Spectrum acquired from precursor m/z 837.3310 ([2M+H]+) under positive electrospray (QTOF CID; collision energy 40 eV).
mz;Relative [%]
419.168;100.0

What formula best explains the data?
C21H21F3N4O2
rdbe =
12
